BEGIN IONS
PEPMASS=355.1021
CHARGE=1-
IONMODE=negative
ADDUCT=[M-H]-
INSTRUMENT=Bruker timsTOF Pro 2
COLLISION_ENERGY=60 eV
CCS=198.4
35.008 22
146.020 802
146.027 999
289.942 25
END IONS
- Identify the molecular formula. C15H15F3N4O3
- Compound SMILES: Cc1noc(C2OCCC2CNC(=O)c2ccncc2C(F)(F)F)n1
